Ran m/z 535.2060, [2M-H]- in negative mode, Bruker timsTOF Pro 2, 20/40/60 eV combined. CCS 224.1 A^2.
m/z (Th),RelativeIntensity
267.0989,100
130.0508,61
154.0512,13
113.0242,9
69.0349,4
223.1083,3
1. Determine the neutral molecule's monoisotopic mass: 268.1059
2. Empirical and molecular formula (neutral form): C12H16N2O5
3. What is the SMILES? Cc1noc(C)c1CC(=O)N1CCOCC1C(=O)O
4. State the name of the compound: 4-[2-(3,5-dimethyl-1,2-oxazol-4-yl)acetyl]morpholine-3-carboxylic acid
